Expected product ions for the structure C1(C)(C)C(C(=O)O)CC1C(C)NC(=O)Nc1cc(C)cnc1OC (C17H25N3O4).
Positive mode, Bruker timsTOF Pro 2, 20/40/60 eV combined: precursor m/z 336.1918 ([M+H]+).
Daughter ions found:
STRONG (above 30% of base peak):
336.192, 165.067, 150.043, 139.087, 124.064
MEDIUM (5-30%):
182.093, 109.102, 105.046, 96.069, 95.061
WEAK (below 5%):
172.134, 137.072, 133.041, 106.053, 94.053, 79.042
Collision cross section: 186.0
